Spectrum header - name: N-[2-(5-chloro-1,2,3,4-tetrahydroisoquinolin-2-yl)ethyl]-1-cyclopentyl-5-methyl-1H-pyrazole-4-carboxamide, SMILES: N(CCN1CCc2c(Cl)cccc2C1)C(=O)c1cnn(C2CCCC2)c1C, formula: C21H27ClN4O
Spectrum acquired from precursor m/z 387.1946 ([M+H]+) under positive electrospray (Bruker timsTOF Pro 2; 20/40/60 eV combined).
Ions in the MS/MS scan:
109.0399 (100), 152.0823 (64), 177.1028 (23), 194.0735 (3), 220.1449 (74), 387.1955 (62)
Ion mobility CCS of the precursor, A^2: 201.4
